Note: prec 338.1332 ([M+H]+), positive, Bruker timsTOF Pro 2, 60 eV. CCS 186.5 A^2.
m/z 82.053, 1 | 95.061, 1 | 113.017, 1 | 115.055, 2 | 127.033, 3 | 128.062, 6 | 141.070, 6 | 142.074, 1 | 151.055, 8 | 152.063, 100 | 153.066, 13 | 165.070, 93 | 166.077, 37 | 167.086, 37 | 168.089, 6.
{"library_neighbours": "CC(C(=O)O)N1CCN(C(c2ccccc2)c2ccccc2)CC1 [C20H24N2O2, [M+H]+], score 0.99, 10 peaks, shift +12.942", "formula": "C19H19N3OS", "precursor_ion": "C19H20N3OS+", "fragments": "167.086 C13H11+; 165.070 C13H9+; 127.033 C5H7N2S+", "groups": "amide; thioether; benzene ring; imidazole", "name": "N-(diphenylmethyl)-2-[(1-methyl-1H-imidazol-2-yl)sulfanyl]acetamide", "smiles": "Cn1ccnc1SCC(=O)NC(c1ccccc1)c1ccccc1"}
